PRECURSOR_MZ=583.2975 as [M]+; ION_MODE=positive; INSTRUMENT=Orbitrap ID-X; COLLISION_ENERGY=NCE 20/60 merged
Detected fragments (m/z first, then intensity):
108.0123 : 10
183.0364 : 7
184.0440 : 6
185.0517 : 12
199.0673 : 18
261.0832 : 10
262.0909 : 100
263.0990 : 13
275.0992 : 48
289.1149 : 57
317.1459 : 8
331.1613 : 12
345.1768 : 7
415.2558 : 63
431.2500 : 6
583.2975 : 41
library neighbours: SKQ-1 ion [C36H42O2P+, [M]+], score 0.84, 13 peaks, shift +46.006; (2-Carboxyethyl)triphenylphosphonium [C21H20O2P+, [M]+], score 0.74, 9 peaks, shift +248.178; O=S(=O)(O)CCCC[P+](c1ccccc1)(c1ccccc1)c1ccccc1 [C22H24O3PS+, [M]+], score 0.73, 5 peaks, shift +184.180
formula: C37H44O4P+
fragments: 415.2558 C29H36P+; 331.1613 C23H24P+; 289.1149 C20H18P+; 275.0992 C19H16P+; 263.0990 C18H16P+; 262.0909 C18H15P+; 199.0673 C13H12P+; 185.0517 C12H10P+
smiles: COc1cc(C(=O)OCCCCCCCCCCC[P+](c2ccccc2)(c2ccccc2)c2ccccc2)ccc1O
